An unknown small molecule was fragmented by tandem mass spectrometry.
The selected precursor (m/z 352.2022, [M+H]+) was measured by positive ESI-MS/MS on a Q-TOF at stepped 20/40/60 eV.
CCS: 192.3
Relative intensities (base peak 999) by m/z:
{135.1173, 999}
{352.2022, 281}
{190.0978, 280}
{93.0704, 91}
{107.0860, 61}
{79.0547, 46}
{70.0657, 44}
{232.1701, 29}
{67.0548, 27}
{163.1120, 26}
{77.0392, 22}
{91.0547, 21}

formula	C21H25N3O2
smiles	N#Cc1ccc(OC2CCN(C(=O)C3C4CC5CC(C4)CC3C5)C2)nc1
